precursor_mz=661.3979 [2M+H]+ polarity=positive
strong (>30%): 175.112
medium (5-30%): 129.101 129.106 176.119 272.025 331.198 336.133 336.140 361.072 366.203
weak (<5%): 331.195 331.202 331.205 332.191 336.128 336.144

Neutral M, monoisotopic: 330.1943
Formula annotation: C19H26N2O3
Substructures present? amide, methoxy, benzene ring, piperazine
Identify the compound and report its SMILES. COc1ccc(C2(C(=O)N3CCN(C(C)=O)CC3)CCCC2)cc1
MS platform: Bruker timsTOF Pro 2
Energy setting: 40 eV
CCS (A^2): 265.7
